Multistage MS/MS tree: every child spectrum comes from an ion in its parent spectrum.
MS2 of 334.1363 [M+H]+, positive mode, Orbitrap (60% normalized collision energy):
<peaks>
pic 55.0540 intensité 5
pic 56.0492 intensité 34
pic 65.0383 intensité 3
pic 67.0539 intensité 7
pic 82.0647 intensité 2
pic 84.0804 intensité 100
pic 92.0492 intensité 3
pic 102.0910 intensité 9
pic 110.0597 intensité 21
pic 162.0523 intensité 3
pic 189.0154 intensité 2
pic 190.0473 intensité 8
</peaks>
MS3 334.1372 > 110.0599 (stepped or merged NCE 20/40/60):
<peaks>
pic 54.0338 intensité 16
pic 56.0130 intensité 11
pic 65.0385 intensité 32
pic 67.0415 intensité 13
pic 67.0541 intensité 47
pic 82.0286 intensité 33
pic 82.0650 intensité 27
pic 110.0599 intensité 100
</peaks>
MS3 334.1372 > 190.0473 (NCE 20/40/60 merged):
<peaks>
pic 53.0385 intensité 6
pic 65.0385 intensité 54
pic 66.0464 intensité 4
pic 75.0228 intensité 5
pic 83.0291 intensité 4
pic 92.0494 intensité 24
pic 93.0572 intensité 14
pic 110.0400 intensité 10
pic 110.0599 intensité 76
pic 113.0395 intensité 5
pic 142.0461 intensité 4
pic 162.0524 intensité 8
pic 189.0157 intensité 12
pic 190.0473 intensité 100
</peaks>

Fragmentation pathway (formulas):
C14H19F3N3O3+ -(C8H11F3N2O2)-> C6H8NO+
C14H19F3N3O3+ -(C6H12N2O2)-> C8H7F3NO+
{"formula": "C14H18F3N3O3", "smiles": "FC(F)(F)COc1ncccc1CNC(=O)N1CCCC(O)C1"}
